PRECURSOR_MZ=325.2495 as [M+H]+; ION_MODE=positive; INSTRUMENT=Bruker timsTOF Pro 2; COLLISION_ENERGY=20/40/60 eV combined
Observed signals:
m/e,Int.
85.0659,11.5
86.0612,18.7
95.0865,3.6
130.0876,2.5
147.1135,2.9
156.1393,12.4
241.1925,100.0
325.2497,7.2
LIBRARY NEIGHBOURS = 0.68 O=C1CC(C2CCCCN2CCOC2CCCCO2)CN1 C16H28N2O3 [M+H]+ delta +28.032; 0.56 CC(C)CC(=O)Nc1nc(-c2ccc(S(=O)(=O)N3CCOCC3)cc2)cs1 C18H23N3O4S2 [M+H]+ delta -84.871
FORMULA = C18H32N2O3
FRAGMENTS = 241.1925 C13H25N2O2+, 156.1393 C9H18NO+, 95.0865 C7H11+, 86.0612 C4H8NO+, 85.0659 C5H9O+
SMILES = CC(=O)N1CCN(CCOC2CCCCO2)CC12CCCCC2
